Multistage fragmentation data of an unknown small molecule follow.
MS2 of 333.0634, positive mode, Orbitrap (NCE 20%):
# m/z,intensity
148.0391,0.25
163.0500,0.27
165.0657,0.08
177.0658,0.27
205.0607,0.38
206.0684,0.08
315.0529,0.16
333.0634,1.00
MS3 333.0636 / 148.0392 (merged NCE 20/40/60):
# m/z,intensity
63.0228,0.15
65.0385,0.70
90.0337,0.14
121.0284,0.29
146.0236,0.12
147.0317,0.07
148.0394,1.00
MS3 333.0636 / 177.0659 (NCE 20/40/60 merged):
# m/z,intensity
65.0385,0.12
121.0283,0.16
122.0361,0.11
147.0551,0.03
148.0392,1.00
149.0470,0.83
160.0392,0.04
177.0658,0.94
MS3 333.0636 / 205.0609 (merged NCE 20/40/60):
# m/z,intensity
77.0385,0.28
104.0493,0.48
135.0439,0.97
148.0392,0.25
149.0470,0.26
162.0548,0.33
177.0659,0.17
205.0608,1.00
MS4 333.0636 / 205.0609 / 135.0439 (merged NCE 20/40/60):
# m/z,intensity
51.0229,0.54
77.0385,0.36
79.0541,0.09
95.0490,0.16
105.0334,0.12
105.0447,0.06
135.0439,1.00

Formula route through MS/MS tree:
C16H14ClN2O4+, minus C8H8ClNO2 gives C8H6NO2+
C16H14ClN2O4+, minus C7H5ClO2 gives C9H9N2O2+
C16H14ClN2O4+, minus C6H5ClO gives C10H9N2O3+, minus C2H2N2O gives C8H7O2+
{"adduct": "[M+H]+", "formula": "C16H13ClN2O4", "smiles": "O=C(COc1cccc(Cl)c1)NN=Cc1ccc2c(c1)OCO2", "name": "N-[(E)-1,3-benzodioxol-5-ylmethylideneamino]-2-(3-chlorophenoxy)acetamide"}
